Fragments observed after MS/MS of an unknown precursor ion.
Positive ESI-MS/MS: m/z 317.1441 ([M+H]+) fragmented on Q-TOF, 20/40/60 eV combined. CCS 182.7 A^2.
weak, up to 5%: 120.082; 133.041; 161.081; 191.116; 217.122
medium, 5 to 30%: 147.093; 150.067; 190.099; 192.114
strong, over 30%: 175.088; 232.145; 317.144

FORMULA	C16H20N4OS
SMILES	CC(C)(NC(=O)c1ccc(N2CCCC2)nc1)c1nccs1
